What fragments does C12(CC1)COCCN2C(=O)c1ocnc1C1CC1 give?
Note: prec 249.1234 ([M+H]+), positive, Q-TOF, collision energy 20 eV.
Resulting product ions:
strong (>30%): 108.045 [C6H6NO+] 136.040 [C7H6NO2+] 180.066 [C9H10NO3+]
medium (5-30%): 80.050 [C5H6N+] 179.082 [C9H11N2O2+] 249.124 [C13H17N2O3+]
weak (<5%): 81.034 [C5H5O+] 96.081 [C6H10N+] 109.029 [C6H5O2+] 138.055 [C7H8NO2+] 191.082 [C10H11N2O2+]
Ion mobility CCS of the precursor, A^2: 153.4
